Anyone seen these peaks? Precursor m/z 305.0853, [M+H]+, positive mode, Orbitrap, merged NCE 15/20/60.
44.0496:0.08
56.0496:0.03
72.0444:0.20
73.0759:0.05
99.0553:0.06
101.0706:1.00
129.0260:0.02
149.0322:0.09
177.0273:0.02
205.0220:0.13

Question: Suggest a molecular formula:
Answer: C11H11F3N4O3
Question: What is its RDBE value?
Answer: 7
Question: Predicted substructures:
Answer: lactam; urea; pyridine; piperazine; trifluoromethyl
Question: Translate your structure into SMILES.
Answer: O=C1CN(C(=O)Nc2cc(C(F)(F)F)c[nH]c2=O)CCN1
